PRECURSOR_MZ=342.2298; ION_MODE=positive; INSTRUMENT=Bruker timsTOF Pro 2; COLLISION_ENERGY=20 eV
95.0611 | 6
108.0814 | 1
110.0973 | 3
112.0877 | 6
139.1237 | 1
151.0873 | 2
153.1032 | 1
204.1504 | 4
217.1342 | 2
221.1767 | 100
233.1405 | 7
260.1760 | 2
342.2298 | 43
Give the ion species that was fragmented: [M+H]+. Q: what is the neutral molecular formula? C19H27N5O. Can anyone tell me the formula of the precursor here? C19H28N5O+. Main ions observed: 233.1405 C12H17N4O+; 221.1767 C12H21N4+; 95.0611 C5H7N2+. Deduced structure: Cc1ccc(O)c(CN(Cc2nccn2C)C2CC23CCNCC3)n1.
